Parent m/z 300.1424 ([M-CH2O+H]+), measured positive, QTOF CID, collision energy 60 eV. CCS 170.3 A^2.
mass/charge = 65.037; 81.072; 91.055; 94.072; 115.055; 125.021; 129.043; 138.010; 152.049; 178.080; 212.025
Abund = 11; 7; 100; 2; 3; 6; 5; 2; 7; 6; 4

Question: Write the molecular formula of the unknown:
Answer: C19H23NO2S
Question: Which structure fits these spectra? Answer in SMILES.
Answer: COc1cccc(CNC(=O)C2(c3cccs3)CCCCC2)c1
